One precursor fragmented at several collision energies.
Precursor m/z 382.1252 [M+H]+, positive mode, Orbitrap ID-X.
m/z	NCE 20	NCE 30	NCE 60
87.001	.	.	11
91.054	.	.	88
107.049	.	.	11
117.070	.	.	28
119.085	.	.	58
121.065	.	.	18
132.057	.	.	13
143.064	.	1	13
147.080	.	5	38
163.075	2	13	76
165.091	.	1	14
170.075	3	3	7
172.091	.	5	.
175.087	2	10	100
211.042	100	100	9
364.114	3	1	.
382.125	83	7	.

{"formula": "C17H23N3O3S2", "smiles": "CC1(C)Cc2cc(S(=O)(=O)NCc3nnc(C(C)(C)C)s3)ccc2O1"}
